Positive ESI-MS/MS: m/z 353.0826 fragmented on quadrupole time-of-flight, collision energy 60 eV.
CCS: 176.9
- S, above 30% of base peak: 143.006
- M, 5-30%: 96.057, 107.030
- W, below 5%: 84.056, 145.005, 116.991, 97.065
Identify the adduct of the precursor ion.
[M+H]+
Neutral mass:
352.0738
Formulas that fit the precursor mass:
C15H14ClFN4O3 (+4.2 ppm), C12H24Cl2FO4P (-5.7 ppm), C13H10F2N6O4 (+6.1 ppm), C16H14F6S (+9.3 ppm), C12H14F2N2O8 (+9.9 ppm); 137 CHNOPSFCl formulas within 10 ppm
Which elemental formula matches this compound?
C15H14ClFN4O3
MS2 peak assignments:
143.006 C7H5ClF+, 107.030 C7H4F+, 84.056 C3H6N3+
Best-matching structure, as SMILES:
n1nc2n(c1C)CC(C(=O)O)N(C(=O)Cc1c(F)cccc1Cl)C2
